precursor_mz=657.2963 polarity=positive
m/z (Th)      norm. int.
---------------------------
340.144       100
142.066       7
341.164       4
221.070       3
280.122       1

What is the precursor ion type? [2M+Na]+. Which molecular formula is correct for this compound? C17H20FN3O2. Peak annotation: 142.066 C10H8N+. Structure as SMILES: C1(CO)CC(F)CN1C(=O)NCCc1ccc2ccccc2n1. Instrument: Bruker timsTOF Pro 2. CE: 40 eV. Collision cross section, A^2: 244.7.
